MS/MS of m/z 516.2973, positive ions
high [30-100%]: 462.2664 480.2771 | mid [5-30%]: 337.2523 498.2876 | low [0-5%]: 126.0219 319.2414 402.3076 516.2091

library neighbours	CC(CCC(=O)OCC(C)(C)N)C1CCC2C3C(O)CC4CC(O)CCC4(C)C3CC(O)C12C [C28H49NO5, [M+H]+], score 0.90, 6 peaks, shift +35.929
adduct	[M+H]+
formula	C26H45NO7S
neutral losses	H2O (water) to 498.2876; H4O2 (two waters) to 480.2771
np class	Terpenoids > Steroids > Cholane steroids
smiles	CC(CCC(=O)NCCS(=O)(=O)O)C1CCC2C3C(O)CC4CC(O)CCC4(C)C3CC(O)C12C
name	Taurocholic acid
main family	Hominidae
instrument	Orbitrap ID-X
collision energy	NCE 15
